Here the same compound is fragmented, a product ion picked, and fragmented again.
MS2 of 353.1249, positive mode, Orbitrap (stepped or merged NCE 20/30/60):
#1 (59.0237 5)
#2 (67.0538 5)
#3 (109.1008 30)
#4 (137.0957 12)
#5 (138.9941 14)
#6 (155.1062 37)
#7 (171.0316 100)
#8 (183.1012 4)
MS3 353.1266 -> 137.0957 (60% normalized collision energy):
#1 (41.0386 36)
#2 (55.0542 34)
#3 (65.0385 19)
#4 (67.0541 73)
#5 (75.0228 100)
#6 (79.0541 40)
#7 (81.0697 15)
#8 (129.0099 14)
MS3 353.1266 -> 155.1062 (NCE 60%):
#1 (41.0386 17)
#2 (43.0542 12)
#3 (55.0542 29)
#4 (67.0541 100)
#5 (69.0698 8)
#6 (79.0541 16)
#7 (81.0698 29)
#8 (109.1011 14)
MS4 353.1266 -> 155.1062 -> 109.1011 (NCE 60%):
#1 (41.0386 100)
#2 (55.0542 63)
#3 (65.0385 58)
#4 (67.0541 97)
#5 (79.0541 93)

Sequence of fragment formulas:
C17H22ClN2O4+ -(C8H9ClN2O3)-> C9H13O+
C17H22ClN2O4+ -(C8H7ClN2O2)-> C9H15O2+ -(CH2O2)-> C8H13+
{"adduct": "[M+H]+", "formula": "C17H21ClN2O4", "smiles": "CC1(C(=O)O)CCC(C(=O)NNC(=O)c2ccccc2Cl)C1(C)C", "name": "3-{[2-(2-chlorobenzoyl)hydrazino]carbonyl}-1,2,2-trimethylcyclopentanecarboxylic acid"}
